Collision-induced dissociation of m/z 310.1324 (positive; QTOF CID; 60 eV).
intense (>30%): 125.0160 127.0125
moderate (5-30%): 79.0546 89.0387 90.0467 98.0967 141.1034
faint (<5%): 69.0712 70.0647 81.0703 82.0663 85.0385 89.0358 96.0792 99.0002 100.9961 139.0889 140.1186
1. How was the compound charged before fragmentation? [M+H]+
2. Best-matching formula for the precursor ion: C15H21ClN3O2+
3. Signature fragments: 125.0160 = chlorobenzyl
4. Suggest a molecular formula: C15H20ClN3O2
5. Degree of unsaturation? 7
6. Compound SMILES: NC(=O)NCC1CCCCN1C(=O)Cc1ccccc1Cl
7. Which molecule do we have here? ({1-[2-(2-chlorophenyl)acetyl]piperidin-2-yl}methyl)urea
